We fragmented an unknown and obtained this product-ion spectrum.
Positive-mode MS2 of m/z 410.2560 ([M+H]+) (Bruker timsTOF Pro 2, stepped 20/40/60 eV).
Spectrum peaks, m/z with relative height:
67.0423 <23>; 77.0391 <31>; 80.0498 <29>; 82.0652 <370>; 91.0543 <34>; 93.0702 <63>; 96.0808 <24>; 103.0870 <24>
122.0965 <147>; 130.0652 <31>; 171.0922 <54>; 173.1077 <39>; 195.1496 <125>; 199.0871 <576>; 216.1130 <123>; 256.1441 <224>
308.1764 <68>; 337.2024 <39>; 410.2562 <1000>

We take [M+H]+, so the intact neutral weighs 410.2560 - 1.0073 = 409.2487 Da.
Formula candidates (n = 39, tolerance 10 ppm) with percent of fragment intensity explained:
C14H33FN9O2P +2.0 ppm, 95%
C23H31N5O2 +2.3 ppm, 100%
C20H35ClF3N3 +3.8 ppm, 67%
C18H32ClN9 +4.4 ppm, 80%
C16H36FN7S2 +7.2 ppm, 77%
On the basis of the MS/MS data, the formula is C23H31N5O2 (+2.3 ppm; 11 rings and double bonds).
Major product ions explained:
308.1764 C19H22N3O+, loss of C4H10N2O
256.1441 C15H18N3O+, loss of C8H14N2O
216.1130 C12H14N3O+, loss of C11H18N2O
199.0871 C12H11N2O+, loss of C11H21N3O
195.1496 C11H19N2O+, loss of C12H13N3O
171.0922 C11H11N2+, loss of C12H21N3O2
122.0965 C8H12N+, loss of C15H20N4O2
93.0702 C7H9+, loss of C16H23N5O2
82.0652 C5H8N+, loss of C18H24N4O2
Our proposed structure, Cc1cc(C)n(-c2ccc(C(=O)NC3CC4CCC(C3)N4CC(=O)N(C)C)cc2)n1, matches the formula C23H31N5O2.
